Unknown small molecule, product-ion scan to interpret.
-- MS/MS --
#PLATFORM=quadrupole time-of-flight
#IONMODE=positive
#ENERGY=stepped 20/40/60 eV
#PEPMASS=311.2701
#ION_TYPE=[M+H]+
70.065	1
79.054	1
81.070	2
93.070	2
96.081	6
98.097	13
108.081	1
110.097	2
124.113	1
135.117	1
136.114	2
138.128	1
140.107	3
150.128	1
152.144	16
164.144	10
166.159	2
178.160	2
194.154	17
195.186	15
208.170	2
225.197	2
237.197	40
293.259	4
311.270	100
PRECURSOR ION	C18H35N2O2+
FRAGMENTS	237.197 C14H25N2O+; 194.154 C12H20NO+; 152.144 C10H18N+
FORMULA	C18H34N2O2
SMILES	CC(=O)N1CCCCCC1C1CCN(CCC(C)(C)O)CC1
